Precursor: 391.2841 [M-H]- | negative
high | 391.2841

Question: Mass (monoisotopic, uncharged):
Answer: 392.2927
Question: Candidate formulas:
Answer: C22H42F2OS (-2.7 ppm), C24H40O4 (-3.3 ppm), C20H44N2OS2 (+4.8 ppm); 9 CHNOPSFCl formulas within 5 ppm
Question: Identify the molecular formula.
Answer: C24H40O4
Question: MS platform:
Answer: Orbitrap ID-X
Question: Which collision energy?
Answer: NCE 20/60 merged
